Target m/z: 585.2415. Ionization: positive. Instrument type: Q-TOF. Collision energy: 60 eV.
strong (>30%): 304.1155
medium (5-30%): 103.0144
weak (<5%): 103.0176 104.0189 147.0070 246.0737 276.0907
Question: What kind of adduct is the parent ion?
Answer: [2M+Na]+
Question: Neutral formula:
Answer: C14H19NO5
Question: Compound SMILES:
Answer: CCC1OCCC1C(=O)N(C)Cc1ccc(C(=O)O)o1
